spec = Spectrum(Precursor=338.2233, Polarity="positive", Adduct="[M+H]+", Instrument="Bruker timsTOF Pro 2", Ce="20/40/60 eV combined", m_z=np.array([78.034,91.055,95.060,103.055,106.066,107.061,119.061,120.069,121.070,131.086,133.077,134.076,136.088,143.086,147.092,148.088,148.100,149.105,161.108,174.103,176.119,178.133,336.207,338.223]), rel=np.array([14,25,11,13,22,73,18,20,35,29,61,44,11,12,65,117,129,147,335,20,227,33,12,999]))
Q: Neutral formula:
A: C21H27N3O
Q: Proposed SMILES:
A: c1ccc(C2(NCc3ccc(N4CCCC4)nc3)CCOCC2)cc1
